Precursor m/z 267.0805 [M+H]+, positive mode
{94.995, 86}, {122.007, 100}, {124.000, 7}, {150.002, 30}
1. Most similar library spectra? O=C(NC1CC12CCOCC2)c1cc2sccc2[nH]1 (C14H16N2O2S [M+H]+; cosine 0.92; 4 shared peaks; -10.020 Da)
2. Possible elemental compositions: C7H9F3N6O2 (-2.6 ppm), C12H14N2O3S (+2.7 ppm), C7H14F4N2O2S (+7.6 ppm), C14H12F2O3 (-8.4 ppm), C12H17ClF2S (+9.3 ppm); 32 CHNOPSFCl formulas within 10 ppm
3. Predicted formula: C12H14N2O3S
4. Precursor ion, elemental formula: C12H15N2O3S+
5. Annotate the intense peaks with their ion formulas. 150.002 C7H4NOS+, 122.007 C6H4NS+
6. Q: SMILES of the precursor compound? c12ccsc1cc(C(=O)NCC1COCC1O)[nH]2
7. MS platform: Bruker timsTOF Pro 2
8. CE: 60 eV
9. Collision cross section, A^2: 160.4
